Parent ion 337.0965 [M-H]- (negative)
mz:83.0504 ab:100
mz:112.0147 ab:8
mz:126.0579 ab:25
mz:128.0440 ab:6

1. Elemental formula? C16H19ClN2O4
2. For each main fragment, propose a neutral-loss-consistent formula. 126.0579 C6H8NO2-, 83.0504 C5H7O-
3. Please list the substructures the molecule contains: carboxylic acid; amide; lactam; benzene ring; piperazine; aryl chloride
4. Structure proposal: c1cccc(C2C(=O)NCCN2C(=O)CC(C)(C)C(=O)O)c1Cl
5. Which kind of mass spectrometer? Bruker timsTOF Pro 2
6. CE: 60 eV
7. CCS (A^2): 175.1
